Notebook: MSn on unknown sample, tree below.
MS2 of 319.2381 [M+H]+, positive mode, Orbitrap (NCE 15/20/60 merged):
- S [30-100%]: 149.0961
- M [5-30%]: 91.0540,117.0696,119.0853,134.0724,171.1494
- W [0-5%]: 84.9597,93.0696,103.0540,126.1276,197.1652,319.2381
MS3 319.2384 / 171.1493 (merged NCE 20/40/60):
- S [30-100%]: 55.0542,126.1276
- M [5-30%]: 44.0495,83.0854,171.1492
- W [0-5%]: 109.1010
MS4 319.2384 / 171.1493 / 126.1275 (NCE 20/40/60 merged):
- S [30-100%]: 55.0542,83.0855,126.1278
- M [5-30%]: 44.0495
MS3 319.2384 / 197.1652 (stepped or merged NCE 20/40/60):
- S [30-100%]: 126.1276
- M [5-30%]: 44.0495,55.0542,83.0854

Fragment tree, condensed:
C19H31N2O2+, minus C10H12O gives C9H19N2O+, minus CH3NO gives C8H16N+
C19H31N2O2+, minus C8H10O gives C11H21N2O+
- What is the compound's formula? C19H30N2O2
- Putative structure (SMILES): COc1ccc(C)cc1C(C)NC(=O)C(N)CC1CCCCC1
